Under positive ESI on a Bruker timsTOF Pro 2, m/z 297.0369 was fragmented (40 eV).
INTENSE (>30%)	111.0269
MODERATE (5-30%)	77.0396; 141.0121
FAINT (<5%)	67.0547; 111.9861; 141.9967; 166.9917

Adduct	[M+H]+
Neutral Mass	296.0289
Candidate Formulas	C7H15F2O6PS (+0.4 ppm), C9H13FN2O4S2 (-1.5 ppm), C12H12N2O3S2 (+2.3 ppm), C16H8O6 (-8.3 ppm), C12H9FN2O4S (+9.9 ppm); 73 CHNOPSFCl formulas within 10 ppm
Formula	C12H12N2O3S2
Groups	carboxylic acid, amide, thiophene, thiazole
Smiles	CC(C(=O)NCc1nc(C(=O)O)cs1)c1cccs1
